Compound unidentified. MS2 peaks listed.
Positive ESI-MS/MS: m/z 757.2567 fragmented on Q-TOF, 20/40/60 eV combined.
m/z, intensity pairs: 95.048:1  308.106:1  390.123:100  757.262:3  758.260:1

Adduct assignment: [2M+Na]+. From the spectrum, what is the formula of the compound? C20H18FN3O3. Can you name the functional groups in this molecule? ester; methoxy; benzene ring; aryl fluoride. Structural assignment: COC(=O)c1ccc(NC(C)c2ccc(Oc3ccccc3)c(F)c2)nn1.
